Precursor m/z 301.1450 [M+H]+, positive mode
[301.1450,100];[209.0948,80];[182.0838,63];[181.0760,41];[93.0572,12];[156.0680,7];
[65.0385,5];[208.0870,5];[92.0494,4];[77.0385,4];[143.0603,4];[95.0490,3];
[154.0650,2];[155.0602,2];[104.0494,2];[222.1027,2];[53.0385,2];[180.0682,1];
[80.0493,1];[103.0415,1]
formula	C19H16N4
fragments	209.0948 C13H11N3+, 208.0870 C13H10N3+, 182.0838 C12H10N2+, 181.0760 C12H9N2+, 93.0572 C6H7N+
diagnostic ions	77.0385 = phenyl
rdbe	14
smiles	c1ccc(CNc2cccc(-c3nc4ccccc4[nH]3)c2)cn1
instrument	Orbitrap ID-X, MSn scans merged into one pseudo-MS2
collision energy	stepped or merged NCE 20/40/45/60
